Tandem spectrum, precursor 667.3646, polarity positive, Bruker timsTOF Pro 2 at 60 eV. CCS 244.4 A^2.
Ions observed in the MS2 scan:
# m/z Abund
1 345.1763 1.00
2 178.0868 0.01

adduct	[2M+Na]+
formula	C15H25F3N2O2
